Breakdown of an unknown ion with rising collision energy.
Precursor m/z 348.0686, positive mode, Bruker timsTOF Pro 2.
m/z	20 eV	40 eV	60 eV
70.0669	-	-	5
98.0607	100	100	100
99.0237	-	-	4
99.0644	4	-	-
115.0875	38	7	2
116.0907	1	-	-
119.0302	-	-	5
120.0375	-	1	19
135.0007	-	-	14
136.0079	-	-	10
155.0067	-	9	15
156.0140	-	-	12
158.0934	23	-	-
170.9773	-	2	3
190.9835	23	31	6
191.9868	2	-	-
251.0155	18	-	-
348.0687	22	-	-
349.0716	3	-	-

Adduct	[M+H]+
Formula	C14H16Cl2FN3O2
Smiles	CC(NC(=O)NC1CC(=O)N(C)C1)c1cc(F)c(Cl)cc1Cl
